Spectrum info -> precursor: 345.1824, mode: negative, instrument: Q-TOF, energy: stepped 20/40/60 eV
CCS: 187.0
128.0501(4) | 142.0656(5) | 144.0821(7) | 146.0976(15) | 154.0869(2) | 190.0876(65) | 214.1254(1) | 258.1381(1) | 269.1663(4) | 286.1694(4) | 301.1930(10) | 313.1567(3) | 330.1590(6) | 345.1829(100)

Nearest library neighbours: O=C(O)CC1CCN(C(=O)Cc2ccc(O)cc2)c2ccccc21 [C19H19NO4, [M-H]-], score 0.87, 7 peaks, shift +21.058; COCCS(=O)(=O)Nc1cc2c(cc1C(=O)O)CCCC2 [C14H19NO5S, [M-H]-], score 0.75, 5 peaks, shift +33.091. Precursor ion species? [M-H]-. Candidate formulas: C12H26N8O2S (-0.8 ppm), C19H26N2O4 (+1.2 ppm), C14H26F4N2O3 (+5.0 ppm); 39 CHNOPSFCl formulas within 10 ppm. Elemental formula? C19H26N2O4. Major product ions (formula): 330.1590 C18H22N2O4-, 301.1930 C18H25N2O2-, 269.1663 C17H21N2O-, 190.0876 C11H12NO2-, 146.0976 C10H12N-, 144.0821 C10H10N-, 142.0656 C10H8N-, 128.0501 C9H6N-. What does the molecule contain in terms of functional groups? carboxylic acid, amide, benzene ring, piperidine. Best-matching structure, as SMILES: CON1CCC(CC(=O)N2CCC(CC(=O)O)c3ccccc32)CC1.
